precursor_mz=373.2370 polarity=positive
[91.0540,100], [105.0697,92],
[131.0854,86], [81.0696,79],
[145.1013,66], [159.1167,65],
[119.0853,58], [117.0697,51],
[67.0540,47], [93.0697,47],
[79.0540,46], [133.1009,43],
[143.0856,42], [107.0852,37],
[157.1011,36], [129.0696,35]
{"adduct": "[M+H]+", "candidate_formulas": "C13H30F2N6O4 (+0.2 ppm), C23H32O4 (-0.9 ppm), C18H35F3O2S (-3.4 ppm), C24H28N4 (-4.5 ppm); 19 CHNOPSFCl formulas within 5 ppm", "formula": "C23H32O4", "precursor_ion": "C23H33O4+", "np_class": "Terpenoids; Steroids; Cardenolides", "smiles": "CC12CCC(O)CC1=CCC1C2CCC2(C)C(C3=CC(=O)OC3)CCC12O", "name": "Xysmalogenin", "main_family": "Apocynaceae", "instrument": "Orbitrap ID-X", "collision_energy": "NCE 60"}
